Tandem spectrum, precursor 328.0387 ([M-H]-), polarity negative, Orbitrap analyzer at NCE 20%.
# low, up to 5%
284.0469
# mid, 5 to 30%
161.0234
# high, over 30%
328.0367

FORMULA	C17H12ClNO4
PRECURSOR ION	C17H11ClNO4-
GROUPS	amide; phenol; benzene ring; aryl chloride
SMILES	Cc1ccc(Cl)cc1NC(=O)c1cc2ccc(O)cc2oc1=O
